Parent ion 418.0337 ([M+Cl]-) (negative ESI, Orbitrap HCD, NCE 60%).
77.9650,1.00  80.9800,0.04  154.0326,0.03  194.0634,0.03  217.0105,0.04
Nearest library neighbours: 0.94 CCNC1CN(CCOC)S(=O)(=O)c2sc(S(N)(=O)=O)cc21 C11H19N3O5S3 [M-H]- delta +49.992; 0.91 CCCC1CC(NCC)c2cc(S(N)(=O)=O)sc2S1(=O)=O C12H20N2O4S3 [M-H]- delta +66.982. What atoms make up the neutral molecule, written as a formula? C12H21N3O5S3. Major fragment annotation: 217.0105 C7H9N2O2S2-; 80.9800 C4HS-; 77.9650 NO2S-. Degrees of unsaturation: 4. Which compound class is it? Organoheterocyclic compounds > Thienothiazines. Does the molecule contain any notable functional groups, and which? methoxy; secondary amine; sulfonamide; thiophene. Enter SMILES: CCNC1CN(CCCOC)S(=O)(=O)c2sc(S(N)(=O)=O)cc21. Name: Brinzolamide.
